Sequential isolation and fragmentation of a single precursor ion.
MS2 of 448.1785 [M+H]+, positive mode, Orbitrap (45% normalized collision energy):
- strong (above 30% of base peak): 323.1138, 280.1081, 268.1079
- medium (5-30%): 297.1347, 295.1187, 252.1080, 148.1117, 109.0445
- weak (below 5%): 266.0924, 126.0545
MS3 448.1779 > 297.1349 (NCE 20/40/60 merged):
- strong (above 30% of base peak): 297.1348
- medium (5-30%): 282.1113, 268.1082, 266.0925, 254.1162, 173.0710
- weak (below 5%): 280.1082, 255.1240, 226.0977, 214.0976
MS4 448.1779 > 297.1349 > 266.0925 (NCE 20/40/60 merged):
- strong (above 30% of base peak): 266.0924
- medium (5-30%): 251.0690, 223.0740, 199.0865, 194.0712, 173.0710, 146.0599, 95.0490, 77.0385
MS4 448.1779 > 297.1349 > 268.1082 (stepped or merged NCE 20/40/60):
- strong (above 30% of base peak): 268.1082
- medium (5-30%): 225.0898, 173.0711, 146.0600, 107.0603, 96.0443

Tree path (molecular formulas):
C24H23FN5O3+ -(C8H6FNO)-> C16H17N4O2+ -(CH5N)-> C15H12N3O2+
C24H23FN5O3+ -(C8H6FNO)-> C16H17N4O2+ -(CH3N)-> C15H14N3O2+
{"formula": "C24H22FN5O3", "smiles": "C(NC(=O)N1CCc2nc3cc(-c4ccc(OC)cc4)[nH]n3c(=O)c2C1)c1cccc(F)c1"}
